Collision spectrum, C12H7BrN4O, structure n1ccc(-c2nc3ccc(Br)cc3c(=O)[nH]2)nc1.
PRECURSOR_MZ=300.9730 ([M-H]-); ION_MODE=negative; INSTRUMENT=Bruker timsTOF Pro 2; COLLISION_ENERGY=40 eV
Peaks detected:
300.9739 [100]
78.9197 [54]
221.0484 [32]
222.0549 [30]
116.0136 [13]
193.0520 [8]
114.0219 [3]
